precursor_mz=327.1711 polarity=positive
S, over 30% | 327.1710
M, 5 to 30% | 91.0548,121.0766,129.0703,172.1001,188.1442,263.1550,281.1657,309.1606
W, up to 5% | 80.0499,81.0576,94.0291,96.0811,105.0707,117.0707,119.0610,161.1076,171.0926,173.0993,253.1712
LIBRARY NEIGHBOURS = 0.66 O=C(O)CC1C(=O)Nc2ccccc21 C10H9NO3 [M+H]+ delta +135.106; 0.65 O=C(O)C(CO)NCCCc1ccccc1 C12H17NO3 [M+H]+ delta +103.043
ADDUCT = [M+H]+
CANDIDATE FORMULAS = C11H24ClFN6O2 (+1.5 ppm), C19H22N2O3 (+2.4 ppm), C16H23F5O (-9.5 ppm); 40 CHNOPSFCl formulas within 10 ppm
FORMULA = C19H22N2O3
FRAGMENTS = 281.1657 C18H21N2O+; 263.1550 C18H19N2+; 188.1442 C13H18N+; 121.0766 C7H9N2+; 91.0548 C7H7+
GROUPS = carboxylic acid; alcohol; benzene ring; pyridine; piperidine
SMILES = O=C(O)c1cccc(N2CCCC(CO)(Cc3ccccc3)C2)n1
INSTRUMENT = Bruker timsTOF Pro 2
COLLISION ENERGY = stepped 20/40/60 eV
CCS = 172.5
